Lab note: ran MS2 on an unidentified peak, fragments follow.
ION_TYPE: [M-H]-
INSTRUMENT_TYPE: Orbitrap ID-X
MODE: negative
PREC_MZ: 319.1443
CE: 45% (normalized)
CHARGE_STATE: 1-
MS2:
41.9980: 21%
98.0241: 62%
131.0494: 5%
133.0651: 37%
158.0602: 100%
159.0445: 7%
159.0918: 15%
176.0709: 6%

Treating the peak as [M-H]- leaves a neutral of 319.1443 + 1.0073 = 320.1516 Da.
For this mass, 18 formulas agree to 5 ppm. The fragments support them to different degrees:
C10H18F2N8O2 -1.6 ppm, 58%
C13H17FN8O +2.0 ppm, 70%
C20H20N2O2 -2.8 ppm, 100%
C11H22FN6O2P -3.2 ppm, 61%
C13H25N2O5P +4.6 ppm, 50%
Looks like C20H20N2O2 is the answer: fragments fit, -2.8 ppm, RDBE 12.
MS2 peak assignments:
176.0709 C10H10NO2-, loss of C10H9N
159.0918 C10H11N2-, loss of C10H8O2
159.0445 C10H7O2-, loss of C10H12N2
158.0602 C10H8NO-, loss of C10H11NO
133.0651 C9H9O-, loss of C11H10N2O
131.0494 C9H7O-, loss of C11H12N2O
98.0241 C4H4NO2-, loss of C16H15N
41.9980 CNO-, loss of C19H19NO; cyanate
It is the C20H20N2O2 compound drawn as O=C(CCC(=O)c1ccccc1)NCCc1c[nH]c2ccccc12.
